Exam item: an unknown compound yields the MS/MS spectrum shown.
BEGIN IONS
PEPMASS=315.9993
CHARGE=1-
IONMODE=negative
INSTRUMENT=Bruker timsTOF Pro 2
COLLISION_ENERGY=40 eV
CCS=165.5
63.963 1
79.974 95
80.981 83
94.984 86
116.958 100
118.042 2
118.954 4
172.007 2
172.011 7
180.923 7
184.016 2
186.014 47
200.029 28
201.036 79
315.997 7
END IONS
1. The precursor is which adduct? [M-H]-
2. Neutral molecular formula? C11H12ClN3O2S2
3. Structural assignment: c1(Cl)ccc(S(=O)(=O)Nc2cccnc2N(C)C)s1
4. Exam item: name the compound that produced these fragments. 5-chloro-N-[2-(dimethylamino)pyridin-3-yl]thiophene-2-sulfonamide
